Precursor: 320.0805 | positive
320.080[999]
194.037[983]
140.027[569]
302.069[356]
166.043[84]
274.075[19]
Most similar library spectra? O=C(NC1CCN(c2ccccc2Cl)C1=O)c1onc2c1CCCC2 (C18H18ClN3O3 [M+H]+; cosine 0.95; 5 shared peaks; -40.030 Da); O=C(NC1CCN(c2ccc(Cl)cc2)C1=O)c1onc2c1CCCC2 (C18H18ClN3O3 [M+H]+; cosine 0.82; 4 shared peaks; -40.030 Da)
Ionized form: [M+H]+
Which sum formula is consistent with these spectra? C15H14ClN3O3
Give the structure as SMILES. Cc1cc(C(=O)NC2CCN(c3ccccc3Cl)C2=O)on1
MS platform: Bruker timsTOF Pro 2
Energy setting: 20 eV
Collision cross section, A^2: 171.8
